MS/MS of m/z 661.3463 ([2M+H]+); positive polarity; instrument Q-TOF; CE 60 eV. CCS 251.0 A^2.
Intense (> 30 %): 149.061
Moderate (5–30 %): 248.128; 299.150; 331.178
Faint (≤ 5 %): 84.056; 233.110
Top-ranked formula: C17H22N4O3. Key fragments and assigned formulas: 331.178 C17H23N4O3+, 299.150 C16H19N4O2+, 248.128 C14H18NO3+, 149.061 C9H9O2+. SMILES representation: COCc1ccc(C(=O)N2CC(OC)CC2c2nncn2C)cc1.
